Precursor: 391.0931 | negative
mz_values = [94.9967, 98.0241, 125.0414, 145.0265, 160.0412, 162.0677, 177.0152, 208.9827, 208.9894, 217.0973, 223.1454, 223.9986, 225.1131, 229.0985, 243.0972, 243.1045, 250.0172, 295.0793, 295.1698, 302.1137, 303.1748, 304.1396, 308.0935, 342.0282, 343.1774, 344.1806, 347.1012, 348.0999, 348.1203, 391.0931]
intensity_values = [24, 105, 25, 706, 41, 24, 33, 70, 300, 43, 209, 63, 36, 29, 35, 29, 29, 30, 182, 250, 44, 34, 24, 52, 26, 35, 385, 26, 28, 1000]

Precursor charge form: [M-H]-
Which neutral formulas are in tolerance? C16H19F3N2O4S (-3.5 ppm), C15H19F6O3P (+7.1 ppm), C13H24F3N2O2PS2 (+8.9 ppm); 188 CHNOPSFCl formulas within 10 ppm
Composition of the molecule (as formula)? C16H19F3N2O4S
Canonical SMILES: O=C(O)C(C1CC1)N1CCN(S(=O)(=O)c2cccc(C(F)(F)F)c2)CC1
MS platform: Bruker timsTOF Pro 2
Energy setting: stepped 20/40/60 eV
CCS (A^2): 190.0
